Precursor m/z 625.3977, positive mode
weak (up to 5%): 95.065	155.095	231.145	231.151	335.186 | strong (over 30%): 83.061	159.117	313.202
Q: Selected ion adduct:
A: [2M+H]+
Q: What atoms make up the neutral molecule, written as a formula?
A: C18H24N4O
Q: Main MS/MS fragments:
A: 313.202 C18H25N4O+, 159.117 C12H15+, 83.061 C4H7N2+
Q: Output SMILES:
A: CC(NC(=O)NCc1cnn(C)c1)c1ccc2c(c1)CCCC2
Q: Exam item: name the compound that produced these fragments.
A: 3-[(1-methyl-1H-pyrazol-4-yl)methyl]-1-[1-(5,6,7,8-tetrahydronaphthalen-2-yl)ethyl]urea
Q: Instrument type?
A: Bruker timsTOF Pro 2
Q: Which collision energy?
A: 40 eV
Q: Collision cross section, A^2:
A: 255.2
